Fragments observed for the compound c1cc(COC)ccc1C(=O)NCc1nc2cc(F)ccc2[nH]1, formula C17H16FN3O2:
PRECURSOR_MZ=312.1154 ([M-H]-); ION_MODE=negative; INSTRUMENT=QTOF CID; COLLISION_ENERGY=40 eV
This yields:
[115.031,3]; [135.037,100] [C7H4FN2-]; [162.046,5] [C8H5FN3-]; [164.072,54] [C9H10NO2-]; [165.047,26]; [190.041,5]; [312.117,15] [C17H15FN3O2-]
Collision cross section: 180.7
